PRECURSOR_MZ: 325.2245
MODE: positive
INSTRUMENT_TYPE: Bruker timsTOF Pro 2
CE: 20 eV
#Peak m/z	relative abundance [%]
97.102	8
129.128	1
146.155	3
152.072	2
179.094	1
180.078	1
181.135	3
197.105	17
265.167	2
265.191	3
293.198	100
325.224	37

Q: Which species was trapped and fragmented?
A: [M+H]+
Q: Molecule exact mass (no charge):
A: 324.2161
Q: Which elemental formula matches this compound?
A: C16H28N4O3
Q: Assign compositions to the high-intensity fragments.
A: 293.198 C15H25N4O2+; 197.105 C8H13N4O2+; 146.155 C8H20NO+; 97.102 C7H13+
Q: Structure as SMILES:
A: COCCC(NC(=O)c1cn(C2CCOCC2)nn1)C(C)(C)C
Q: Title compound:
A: N-(1-methoxy-4,4-dimethylpentan-3-yl)-1-(oxan-4-yl)-1H-1,2,3-triazole-4-carboxamide
